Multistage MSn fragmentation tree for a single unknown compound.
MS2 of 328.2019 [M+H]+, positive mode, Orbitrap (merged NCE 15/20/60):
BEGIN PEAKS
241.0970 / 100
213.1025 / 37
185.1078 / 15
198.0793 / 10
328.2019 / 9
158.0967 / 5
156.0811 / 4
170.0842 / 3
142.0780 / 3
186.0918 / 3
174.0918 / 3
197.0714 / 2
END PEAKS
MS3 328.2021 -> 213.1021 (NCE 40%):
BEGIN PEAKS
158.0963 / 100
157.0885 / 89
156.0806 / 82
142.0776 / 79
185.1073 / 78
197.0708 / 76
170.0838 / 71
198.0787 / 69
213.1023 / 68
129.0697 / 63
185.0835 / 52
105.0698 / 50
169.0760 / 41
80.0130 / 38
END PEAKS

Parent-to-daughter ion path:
C19H26N3O2+ -(C6H13NO)-> C13H13N2O+
FORMULA: C19H25N3O2
SMILES: Cc1ccc(-c2ccc(=O)n(CC(=O)NCCC(C)C)n2)cc1C
NAME: 2-[3-(3,4-dimethylphenyl)-6-oxo-1,6-dihydropyridazin-1-yl]-N-(3-methylbutyl)acetamide
